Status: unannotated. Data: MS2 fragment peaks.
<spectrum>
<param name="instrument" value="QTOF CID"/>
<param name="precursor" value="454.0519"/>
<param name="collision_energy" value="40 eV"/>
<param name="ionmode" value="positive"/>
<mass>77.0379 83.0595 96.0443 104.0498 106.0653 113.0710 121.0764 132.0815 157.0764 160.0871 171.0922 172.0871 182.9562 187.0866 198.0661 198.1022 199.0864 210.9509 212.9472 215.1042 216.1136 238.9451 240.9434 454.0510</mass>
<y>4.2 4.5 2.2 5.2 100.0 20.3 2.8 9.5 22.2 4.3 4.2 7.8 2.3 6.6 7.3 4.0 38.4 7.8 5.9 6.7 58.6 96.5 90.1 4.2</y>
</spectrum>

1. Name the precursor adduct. [M+H]+
2. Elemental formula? C20H16BrN5O3
3. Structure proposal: O=C1CCC(c2noc(-c3cc(Br)cc4[nH]c(=O)[nH]c34)n2)CN1c1ccccc1
